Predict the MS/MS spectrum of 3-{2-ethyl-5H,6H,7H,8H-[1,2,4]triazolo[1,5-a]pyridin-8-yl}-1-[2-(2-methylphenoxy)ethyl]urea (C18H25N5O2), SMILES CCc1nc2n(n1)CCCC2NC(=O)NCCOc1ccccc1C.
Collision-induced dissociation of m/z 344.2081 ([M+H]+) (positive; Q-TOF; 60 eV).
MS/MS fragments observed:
| m/z | rel. int. | ion |
|---|---|---|
| 68.0497 | 32 | C4H6N+ |
| 83.0605 | 16 | C4H7N2+ |
| 91.0545 | 3 | C7H7+ |
| 95.0604 | 4 | C5H7N2+ |
| 98.0718 | 3 | C4H8N3+ |
| 122.0705 | 3 | C6H8N3+ |
| 122.0960 | 3 | C8H12N+ |
| 150.1029 | 100 | C8H12N3+ |
| 165.1135 | 4 | C8H13N4+ |
Ion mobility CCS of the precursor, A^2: 179.1
